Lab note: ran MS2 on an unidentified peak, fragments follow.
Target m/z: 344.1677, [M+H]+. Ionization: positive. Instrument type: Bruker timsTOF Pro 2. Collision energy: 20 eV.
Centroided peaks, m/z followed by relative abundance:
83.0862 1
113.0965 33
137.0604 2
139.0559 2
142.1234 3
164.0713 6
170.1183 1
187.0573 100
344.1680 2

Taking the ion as [M+H]+, the neutral mass is 344.1677 - 1.0073 = 343.1604 Da.
formula_candidates=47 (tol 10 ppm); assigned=C17H23F2NO4; error=+2.6 ppm; rdbe=6
Can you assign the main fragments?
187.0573 C9H9F2O2+, loss of C8H15NO2
113.0965 C7H13O+, loss of C10H11F2NO3
Substructures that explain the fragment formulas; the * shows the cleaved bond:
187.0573 *Cc1ccc(OC)cc1OC(F)F
113.0965 *C1OCCC1C(C)C
Pretty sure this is (2R,3R)-N-{[2-(difluoromethoxy)-4-methoxyphenyl]methyl}-3-(propan-2-yl)oxolane-2-carboxamide, C17H23F2NO4, SMILES O(c1cc(OC)ccc1CNC(=O)C1OCCC1C(C)C)C(F)F.
